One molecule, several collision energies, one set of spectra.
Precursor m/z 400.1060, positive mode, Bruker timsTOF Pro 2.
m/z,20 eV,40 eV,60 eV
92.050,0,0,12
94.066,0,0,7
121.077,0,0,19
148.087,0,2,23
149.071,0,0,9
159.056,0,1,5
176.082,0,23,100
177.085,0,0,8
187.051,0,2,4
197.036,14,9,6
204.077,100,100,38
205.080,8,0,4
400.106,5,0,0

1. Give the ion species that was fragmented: [M+H]+
2. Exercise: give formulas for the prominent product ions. 197.036 C6H8F3N2S+, 176.082 C9H10N3O+, 148.087 C8H10N3+
3. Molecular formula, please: C16H16F3N5O2S
4. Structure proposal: c1(C)c(CC(=O)N(CC(F)(F)F)c2nc(C)cs2)c(C)nc2cc(=O)[nH]n12
